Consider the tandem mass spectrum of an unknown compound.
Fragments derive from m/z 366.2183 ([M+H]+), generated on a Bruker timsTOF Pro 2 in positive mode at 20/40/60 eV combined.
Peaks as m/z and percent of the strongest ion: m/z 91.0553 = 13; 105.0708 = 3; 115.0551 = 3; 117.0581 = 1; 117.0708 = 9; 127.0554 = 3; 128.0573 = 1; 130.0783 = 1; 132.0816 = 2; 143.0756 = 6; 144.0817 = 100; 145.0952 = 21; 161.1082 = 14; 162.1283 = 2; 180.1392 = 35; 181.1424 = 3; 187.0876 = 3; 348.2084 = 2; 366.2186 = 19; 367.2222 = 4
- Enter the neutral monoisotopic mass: 365.2103
- Deduce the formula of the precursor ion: C22H28N3O2+
- Assigned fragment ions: 180.1392 C11H18NO+, 161.1082 C10H13N2+, 144.0817 C10H10N+
- Which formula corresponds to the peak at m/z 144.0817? C10H10N+
- Interpret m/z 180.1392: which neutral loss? C11H10N2O
- Substructure-indicative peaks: 91.0553 = benzyl/tropylium
- Based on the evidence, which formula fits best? C22H27N3O2
- RDBE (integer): 11
- Groups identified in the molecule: alcohol, urea, benzene ring, indole
- Top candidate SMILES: c1ccccc1CC(C)(CO)CNC(=O)NCCc1c[nH]c2ccccc12
